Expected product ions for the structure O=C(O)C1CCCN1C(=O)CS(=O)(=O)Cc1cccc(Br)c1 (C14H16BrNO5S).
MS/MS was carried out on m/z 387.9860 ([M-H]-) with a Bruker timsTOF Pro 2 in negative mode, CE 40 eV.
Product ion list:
**Intense** 103.9581 [C2O3S-], 272.9236 [C9H6BrO3S-]
**Moderate** 78.9199 [Br-], 114.0555 [C5H8NO2-], 273.9314
